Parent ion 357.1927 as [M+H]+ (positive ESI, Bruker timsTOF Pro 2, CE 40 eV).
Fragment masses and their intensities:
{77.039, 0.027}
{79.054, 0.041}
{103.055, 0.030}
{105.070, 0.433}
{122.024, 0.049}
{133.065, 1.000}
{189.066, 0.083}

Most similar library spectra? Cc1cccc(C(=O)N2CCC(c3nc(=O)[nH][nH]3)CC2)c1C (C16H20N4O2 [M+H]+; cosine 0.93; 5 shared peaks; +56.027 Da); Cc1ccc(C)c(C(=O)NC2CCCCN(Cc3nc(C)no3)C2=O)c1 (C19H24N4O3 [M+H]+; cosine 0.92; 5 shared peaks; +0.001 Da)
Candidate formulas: C19H24N4O3 (+1.6 ppm), C17H29N2O4P (-3.0 ppm), C16H28N4O3S (-7.8 ppm), C19H29FO3S (+9.2 ppm); 52 CHNOPSFCl formulas within 10 ppm
Which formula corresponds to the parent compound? C19H24N4O3
Anyone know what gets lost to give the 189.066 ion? C9H16N2O
Top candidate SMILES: Cc1noc(CN2CCCCC(NC(=O)c3cccc(C)c3C)C2=O)n1
